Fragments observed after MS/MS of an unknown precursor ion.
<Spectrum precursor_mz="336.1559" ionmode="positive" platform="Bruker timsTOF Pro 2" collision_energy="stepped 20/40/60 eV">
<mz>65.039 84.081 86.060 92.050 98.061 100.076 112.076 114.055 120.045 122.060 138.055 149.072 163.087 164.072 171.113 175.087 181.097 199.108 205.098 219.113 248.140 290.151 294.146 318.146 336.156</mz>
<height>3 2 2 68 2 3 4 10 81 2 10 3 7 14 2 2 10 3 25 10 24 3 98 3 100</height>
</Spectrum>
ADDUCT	[M+H]+
FORMULA	C16H21N3O5
SMILES	CC(=O)N(CC(=O)O)CC1CN(C(=O)c2cncc(C)c2)CCO1
NAME	2-(N-{[4-(5-methylpyridine-3-carbonyl)morpholin-2-yl]methyl}acetamido)acetic acid
